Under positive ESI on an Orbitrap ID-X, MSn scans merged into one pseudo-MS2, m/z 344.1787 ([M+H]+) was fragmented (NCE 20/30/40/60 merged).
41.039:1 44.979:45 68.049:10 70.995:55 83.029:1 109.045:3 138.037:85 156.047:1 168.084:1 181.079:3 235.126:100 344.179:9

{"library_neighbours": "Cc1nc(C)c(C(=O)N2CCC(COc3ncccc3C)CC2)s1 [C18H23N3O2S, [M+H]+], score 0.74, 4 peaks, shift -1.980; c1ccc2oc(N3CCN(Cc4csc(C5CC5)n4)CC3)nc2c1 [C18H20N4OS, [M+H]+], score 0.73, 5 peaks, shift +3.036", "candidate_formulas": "C19H25N3OS (-1.2 ppm), C13H24F3N3O4 (-1.4 ppm), C20H26NO2P (+3.8 ppm); 20 CHNOPSFCl formulas within 5 ppm", "formula": "C19H25N3OS", "rdbe": "9", "smiles": "Cc1cccc(OCC2CCCN(Cc3csc(C4CC4)n3)C2)n1"}
